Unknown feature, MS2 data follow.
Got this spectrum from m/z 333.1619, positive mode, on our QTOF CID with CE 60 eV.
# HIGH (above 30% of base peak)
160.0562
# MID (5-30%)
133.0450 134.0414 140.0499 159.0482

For [M+H]+ the neutral molecule weighs 333.1619 - 1.0073 = 332.1546.
53 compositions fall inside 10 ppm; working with C18H21FN2O3 (+3.0 ppm; RDBE 9).
Annotated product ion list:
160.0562 C10H7FN+, loss of C8H15NO3
159.0482 C10H6FN+, loss of C8H16NO3
140.0499 C10H6N+, loss of C8H16FNO3
Structural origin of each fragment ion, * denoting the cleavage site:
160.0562 *Cc1cc(F)cc2cccnc12
159.0482 *Cc1cc(F)cc2cccnc12
140.0499 *Cc1cc(*)cc2cccnc12
In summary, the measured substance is COC(=O)CN(Cc1cc(F)cc2cccnc12)C1CCOCC1, of composition C18H21FN2O3.
